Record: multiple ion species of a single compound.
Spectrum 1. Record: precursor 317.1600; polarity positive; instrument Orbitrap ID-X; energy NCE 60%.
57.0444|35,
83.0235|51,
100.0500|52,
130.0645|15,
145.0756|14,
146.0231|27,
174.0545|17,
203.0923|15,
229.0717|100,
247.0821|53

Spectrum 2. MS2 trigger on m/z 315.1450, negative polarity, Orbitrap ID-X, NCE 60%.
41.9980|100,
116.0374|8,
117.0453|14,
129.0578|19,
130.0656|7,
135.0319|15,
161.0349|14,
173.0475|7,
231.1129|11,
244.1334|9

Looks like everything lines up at 316.1527 from 317.1600 as [M+H]+, 316.1523 from 315.1450 as [M-H]- neutral.
{"formula": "C16H20N4O3", "fragments": "from the [M-H]- precursor, 130.0656 C9H8N-, 129.0578 C9H7N-, 41.9980 CNO-", "smiles": "CCCCCOC(=O)c1ccc(Nc2nc(=O)[nH]nc2C)cc1", "name": "pentyl 4-[(6-methyl-3-oxo-2,3-dihydro-1,2,4-triazin-5-yl)amino]benzoate"}
